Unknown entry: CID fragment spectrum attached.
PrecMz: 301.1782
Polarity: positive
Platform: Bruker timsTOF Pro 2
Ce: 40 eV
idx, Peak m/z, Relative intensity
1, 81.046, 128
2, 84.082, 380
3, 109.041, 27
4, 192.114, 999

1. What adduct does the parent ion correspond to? [M+H]+
2. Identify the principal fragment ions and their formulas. 192.114 C10H14N3O+, 84.082 C5H10N+, 81.046 C4H5N2+
3. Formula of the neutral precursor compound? C15H20N6O
4. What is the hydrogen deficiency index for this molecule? 9
5. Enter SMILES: C1CCN(C(=O)Cc2ccn[nH]2)C1Cn1cc(C2CC2)nn1
